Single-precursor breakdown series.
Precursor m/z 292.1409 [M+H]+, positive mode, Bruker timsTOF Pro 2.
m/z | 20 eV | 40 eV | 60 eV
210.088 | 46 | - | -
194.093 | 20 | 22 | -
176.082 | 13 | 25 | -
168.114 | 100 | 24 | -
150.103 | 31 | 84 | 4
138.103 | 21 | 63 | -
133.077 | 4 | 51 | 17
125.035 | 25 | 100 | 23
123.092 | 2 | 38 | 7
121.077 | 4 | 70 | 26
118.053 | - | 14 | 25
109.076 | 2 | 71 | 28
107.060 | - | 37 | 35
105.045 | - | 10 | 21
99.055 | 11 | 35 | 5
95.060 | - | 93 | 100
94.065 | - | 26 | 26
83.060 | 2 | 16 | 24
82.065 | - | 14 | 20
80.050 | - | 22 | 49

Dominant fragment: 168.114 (C8H14N3O+) at low energy, 95.060 (C5H7N2+) at high energy.
Anyone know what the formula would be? C13H17N5O3
SMILES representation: Cc1cc(NC(=O)NC2CCOC2c2cnn(C)c2)no1
